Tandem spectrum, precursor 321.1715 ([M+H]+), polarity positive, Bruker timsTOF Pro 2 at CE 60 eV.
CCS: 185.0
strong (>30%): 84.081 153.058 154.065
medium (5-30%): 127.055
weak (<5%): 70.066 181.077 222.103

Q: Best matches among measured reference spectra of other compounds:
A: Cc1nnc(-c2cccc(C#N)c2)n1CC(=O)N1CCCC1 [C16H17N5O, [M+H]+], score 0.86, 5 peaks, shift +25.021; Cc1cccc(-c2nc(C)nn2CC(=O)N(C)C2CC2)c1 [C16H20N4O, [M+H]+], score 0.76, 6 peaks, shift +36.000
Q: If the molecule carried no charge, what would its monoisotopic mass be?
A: 320.1637
Q: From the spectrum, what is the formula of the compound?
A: C19H20N4O
Q: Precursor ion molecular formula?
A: C19H21N4O+
Q: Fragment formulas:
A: 222.103 C14H12N3+; 127.055 C10H7+; 84.081 C5H10N+; 70.066 C4H8N+
Q: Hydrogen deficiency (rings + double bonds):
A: 12
Q: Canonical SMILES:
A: Cc1nc(-c2ccc3ccccc3c2)n(CC(=O)N2CCCC2)n1
Q: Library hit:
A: 2-[3-methyl-5-(naphthalen-2-yl)-1H-1,2,4-triazol-1-yl]-1-(pyrrolidin-1-yl)ethan-1-one
